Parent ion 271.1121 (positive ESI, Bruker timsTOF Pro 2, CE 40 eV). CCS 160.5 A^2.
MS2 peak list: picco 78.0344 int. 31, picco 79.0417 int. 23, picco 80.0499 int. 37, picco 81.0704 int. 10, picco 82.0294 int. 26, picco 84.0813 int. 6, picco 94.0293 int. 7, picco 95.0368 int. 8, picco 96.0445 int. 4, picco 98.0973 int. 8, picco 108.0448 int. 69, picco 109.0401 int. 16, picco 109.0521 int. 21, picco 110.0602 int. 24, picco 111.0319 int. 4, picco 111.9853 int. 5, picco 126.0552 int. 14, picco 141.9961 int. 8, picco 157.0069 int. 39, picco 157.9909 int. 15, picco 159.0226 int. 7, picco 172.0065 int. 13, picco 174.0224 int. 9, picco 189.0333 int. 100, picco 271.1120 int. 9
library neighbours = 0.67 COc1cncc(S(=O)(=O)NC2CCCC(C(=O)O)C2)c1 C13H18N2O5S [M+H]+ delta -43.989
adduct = [M+H]+
formula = C12H18N2O3S
fragments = 189.0333 C6H9N2O3S+; 157.0069 C5H5N2O2S+; 110.0602 C6H8NO+; 109.0521 C6H7NO+; 108.0448 C6H6NO+; 80.0499 C5H6N+; 79.0417 C5H5N+; 78.0344 C5H4N+
name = 3-[(2,2-dimethylpyrrolidin-1-yl)sulfonyl]-4-methoxypyridine
smiles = COc1ccncc1S(=O)(=O)N1CCCC1(C)C
